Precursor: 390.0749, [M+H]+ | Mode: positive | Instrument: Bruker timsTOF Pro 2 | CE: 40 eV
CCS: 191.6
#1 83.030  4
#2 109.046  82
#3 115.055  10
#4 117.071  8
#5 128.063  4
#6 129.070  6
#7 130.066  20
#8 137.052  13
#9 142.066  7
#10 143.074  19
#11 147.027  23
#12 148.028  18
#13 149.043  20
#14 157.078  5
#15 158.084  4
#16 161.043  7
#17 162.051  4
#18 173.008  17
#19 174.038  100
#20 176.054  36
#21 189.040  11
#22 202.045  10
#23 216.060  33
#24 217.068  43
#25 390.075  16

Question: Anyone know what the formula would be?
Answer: C18H16FN3O2S2
Question: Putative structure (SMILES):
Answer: Cc1cc(S(=O)(=O)Nc2nnc(C3(c4ccccc4)CC3)s2)ccc1F
